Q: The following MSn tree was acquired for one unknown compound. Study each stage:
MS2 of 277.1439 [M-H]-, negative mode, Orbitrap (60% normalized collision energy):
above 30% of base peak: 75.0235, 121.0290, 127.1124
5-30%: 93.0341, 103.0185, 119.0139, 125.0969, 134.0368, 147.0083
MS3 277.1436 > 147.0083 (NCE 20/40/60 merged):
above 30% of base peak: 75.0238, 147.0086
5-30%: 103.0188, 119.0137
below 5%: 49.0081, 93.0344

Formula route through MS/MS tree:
C16H21O4- -(C8H18O)-> C8H3O3-
Question: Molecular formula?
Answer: C16H22O4
Question: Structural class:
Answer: Benzene and substituted derivatives / Benzoic acids and derivatives
Question: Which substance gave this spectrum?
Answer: 2-[(2~{S})-2-ethylhexoxy]carbonylbenzoic acid
Question: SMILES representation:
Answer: CCCCC(CC)COC(=O)c1ccccc1C(=O)O
Question: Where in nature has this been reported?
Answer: Eichhornia crassipes, Artemisia baldshuanica
